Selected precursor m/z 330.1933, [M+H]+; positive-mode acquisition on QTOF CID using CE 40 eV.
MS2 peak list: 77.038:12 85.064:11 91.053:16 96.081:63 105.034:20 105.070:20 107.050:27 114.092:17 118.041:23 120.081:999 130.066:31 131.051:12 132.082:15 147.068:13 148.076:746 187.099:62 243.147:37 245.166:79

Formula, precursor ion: C17H24N5O2+. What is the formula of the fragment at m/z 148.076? C9H10NO+. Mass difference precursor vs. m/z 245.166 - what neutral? C2H3N3O. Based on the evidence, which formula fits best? C17H23N5O2. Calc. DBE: 9. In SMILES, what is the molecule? CNC(=O)c1ccc(CN2CCCC(O)(Cn3ccnn3)C2)cc1.
